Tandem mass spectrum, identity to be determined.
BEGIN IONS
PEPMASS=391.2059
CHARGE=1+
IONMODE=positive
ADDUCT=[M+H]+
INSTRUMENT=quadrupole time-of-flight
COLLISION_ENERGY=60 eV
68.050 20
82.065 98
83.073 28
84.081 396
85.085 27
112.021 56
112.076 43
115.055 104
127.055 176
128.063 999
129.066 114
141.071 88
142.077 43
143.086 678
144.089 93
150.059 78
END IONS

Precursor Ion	C21H31N2O3S+
Fragments	143.086 C11H11+, 128.063 C10H8+, 84.081 C5H10N+
Formula	C21H30N2O3S
Rdbe	8
Smiles	CCCCS(=O)(=O)N1CCC(C(=O)N2CC3CCC2c2ccccc23)CC1
